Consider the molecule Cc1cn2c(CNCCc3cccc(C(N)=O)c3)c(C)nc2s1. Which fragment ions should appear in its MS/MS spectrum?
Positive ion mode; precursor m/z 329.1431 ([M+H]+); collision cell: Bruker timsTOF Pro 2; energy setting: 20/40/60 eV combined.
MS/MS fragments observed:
strong (>30%): 153.049 [C7H9N2S+] 165.049 [C8H9N2S+] 329.143 [C17H21N4OS+]
medium (5-30%): 109.076 155.045 160.076 [C10H10NO+] 167.046
weak (<5%): 103.054 [C8H7+] 105.070 [C8H9+] 120.068 125.017 126.037 130.066 [C9H8N+] 131.051 148.076 [C9H10NO+] 151.033 [C7H7N2S+] 312.116 [C17H18N3OS+]
Ion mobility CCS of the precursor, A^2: 164.8
